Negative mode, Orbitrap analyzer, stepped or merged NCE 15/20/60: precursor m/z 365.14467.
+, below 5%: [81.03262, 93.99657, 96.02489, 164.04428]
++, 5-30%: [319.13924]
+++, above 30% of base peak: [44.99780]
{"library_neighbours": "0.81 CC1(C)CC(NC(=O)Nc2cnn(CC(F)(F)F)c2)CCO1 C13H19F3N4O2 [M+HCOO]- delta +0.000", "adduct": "[M+HCOO]-", "neutral_mass": "320.1460", "formula": "C13H19F3N4O2", "precursor_ion": "C14H20F3N4O4-", "neutral_losses": "CH2O2 (formic acid from the adduct) to 319.13924", "smiles": "c1cn(CC(F)(F)F)nc1NC(=O)NC1CCOC(C)(C)C1"}
